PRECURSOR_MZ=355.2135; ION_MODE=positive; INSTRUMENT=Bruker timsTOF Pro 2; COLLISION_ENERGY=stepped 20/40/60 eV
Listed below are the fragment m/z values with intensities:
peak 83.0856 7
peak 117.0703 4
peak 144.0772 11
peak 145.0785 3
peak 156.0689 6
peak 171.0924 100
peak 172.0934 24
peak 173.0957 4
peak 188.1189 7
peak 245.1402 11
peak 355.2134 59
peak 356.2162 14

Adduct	[M+H]+
Neutral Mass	354.2056
Precursor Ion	C20H27N4O2+
Fragments	245.1402 C13H17N4O+, 188.1189 C11H14N3+, 171.0924 C11H11N2+, 156.0689 C10H8N2+, 83.0856 C6H11+
Formula	C20H26N4O2
Rdbe	10
Groups	amide, benzene ring, imidazole
Name	2-(cyclohexylformamido)-N-{1-[4-(1H-imidazol-1-yl)phenyl]ethyl}acetamide
Smiles	c1nccn1-c1ccc(C(C)NC(=O)CNC(=O)C2CCCCC2)cc1
